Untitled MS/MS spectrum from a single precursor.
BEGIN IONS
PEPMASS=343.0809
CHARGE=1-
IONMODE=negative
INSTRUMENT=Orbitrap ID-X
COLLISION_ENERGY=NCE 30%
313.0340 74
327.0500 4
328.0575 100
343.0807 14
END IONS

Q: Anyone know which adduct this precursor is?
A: [M-H]-
Q: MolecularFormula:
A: C18H16O7
Q: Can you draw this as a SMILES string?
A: O=c1cc(-c2ccc(OC)c(OC)c2)oc2cc(O)c(OC)c(O)c12
Q: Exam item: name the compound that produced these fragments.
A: Eupatilin
Q: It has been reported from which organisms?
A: Chrysanthemum indicum, Artemisia argyi and 39 more
